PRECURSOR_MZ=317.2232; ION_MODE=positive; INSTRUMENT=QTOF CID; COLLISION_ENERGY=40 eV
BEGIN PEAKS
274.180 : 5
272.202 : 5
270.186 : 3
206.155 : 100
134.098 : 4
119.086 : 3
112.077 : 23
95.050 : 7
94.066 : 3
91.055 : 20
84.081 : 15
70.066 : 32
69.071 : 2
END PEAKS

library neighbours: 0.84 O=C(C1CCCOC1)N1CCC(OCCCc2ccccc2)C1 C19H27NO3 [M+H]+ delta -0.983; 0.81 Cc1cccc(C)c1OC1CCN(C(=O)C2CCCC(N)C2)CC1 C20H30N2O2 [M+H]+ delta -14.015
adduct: [M+H]+
candidate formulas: C19H28N2O2 (+2.7 ppm), C16H32N2O2S (-8.0 ppm), C14H26F2N6 (-8.8 ppm); 12 CHNOPSFCl formulas within 10 ppm
formula: C19H28N2O2
diagnostic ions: 91.055 = benzyl/tropylium, 70.066 = pyrrolinium (proline/pyrrolidine immonium)
smiles: NC1CCCC1C(=O)N1CCC(OCCCc2ccccc2)C1
name: 2-[3-(3-phenylpropoxy)pyrrolidine-1-carbonyl]cyclopentan-1-amine
